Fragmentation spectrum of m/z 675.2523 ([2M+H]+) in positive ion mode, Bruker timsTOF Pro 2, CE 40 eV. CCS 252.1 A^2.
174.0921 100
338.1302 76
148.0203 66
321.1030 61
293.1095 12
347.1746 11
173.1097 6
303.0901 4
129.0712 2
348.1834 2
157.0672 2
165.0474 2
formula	C19H16FN3O2
smiles	N#Cc1ccc(F)c(C(=O)NC2CCC(=O)NC2c2ccccc2)c1
